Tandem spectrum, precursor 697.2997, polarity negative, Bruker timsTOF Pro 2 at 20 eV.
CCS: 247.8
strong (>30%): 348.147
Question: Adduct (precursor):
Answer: [2M-H]-
Question: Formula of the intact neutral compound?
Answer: C19H19N5O2
Question: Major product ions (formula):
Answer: 348.147 C19H18N5O2-
